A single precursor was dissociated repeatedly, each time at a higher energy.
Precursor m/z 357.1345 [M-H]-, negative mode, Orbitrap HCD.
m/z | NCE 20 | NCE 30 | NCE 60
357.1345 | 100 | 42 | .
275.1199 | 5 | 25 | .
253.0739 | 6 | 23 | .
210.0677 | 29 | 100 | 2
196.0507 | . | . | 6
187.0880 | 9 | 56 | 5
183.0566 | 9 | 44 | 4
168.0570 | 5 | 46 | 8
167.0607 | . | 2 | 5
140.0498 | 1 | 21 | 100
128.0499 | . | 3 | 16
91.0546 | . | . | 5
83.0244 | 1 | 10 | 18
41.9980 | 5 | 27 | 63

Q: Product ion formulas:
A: 253.0739 C13H9N4O2-, 210.0677 C12H8N3O-, 168.0570 C10H6N3-, 128.0499 C9H6N-, 83.0244 C3H3N2O-, 41.9980 CNO-
Q: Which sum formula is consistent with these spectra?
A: C21H18N4O2
Q: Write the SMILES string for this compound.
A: c1(-c2ccc3ncccc3c2)nnc(CC(=O)NCCc2ccccc2)o1
